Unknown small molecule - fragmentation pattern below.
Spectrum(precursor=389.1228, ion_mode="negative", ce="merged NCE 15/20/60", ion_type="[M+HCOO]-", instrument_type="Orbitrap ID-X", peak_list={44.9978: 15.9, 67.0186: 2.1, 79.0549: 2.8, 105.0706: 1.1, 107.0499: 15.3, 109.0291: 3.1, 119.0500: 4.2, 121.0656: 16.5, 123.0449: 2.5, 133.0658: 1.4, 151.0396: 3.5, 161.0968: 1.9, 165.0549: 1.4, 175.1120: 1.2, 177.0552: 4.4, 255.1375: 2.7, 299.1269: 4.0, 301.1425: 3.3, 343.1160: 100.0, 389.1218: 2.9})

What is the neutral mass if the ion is [M+HCOO]-? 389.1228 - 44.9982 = 344.1246 Da.
Entry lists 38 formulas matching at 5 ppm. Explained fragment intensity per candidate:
C20H21FO2S -0.1 ppm, 100%
C12H17FN6O5 +0.4 ppm, 100%
C13H21N4O5P -1.0 ppm, 100%
C19H20O6 -4.0 ppm, 100%
Coverage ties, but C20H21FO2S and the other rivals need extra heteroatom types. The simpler C19H20O6 is right (-4.0 ppm; RDBE 10).
Fragment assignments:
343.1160 C19H19O6-, loss of formic acid from the adduct (CH2O2)
301.1425 C18H21O4-, loss of C2O4
299.1269 C18H19O4-, loss of C2H2O4
177.0552 C10H9O3-, loss of C10H12O5
151.0396 C8H7O3-, loss of C12H14O5
121.0656 C8H9O-, loss of C12H12O7
119.0500 C8H7O-, loss of C12H14O7
107.0499 C7H7O-, loss of C13H14O7
44.9978 CHO2-, loss of C19H20O6
Class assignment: Gamma butyrolactones
Annotation: CC1CC2(O)OC(=O)C3=C2C(CCC3)C12CC(c1ccoc1)OC2=O, C19H20O6
